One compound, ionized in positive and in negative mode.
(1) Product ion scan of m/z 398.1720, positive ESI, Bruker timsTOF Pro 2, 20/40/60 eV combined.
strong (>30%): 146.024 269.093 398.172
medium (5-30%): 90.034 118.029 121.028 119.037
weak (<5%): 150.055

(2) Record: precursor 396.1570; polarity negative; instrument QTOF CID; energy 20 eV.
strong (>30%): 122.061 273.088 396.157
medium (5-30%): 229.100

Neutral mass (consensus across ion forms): 397.1647 from 398.1720 as [M+H]+, 397.1643 from 396.1570 as [M-H]-
What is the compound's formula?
C21H23N3O5
Which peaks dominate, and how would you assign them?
from the [M+H]+ precursor, 269.093 C15H13N2O3+; 146.024 C8H4NO2+; 121.028 C7H5O2+; 118.029 C7H4NO+; 90.034 C6H4N+
Canonical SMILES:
O=C(Nc1ccc(C(=O)N2CCC(C(=O)O)CC2)cc1)c1noc2c1CCCC2
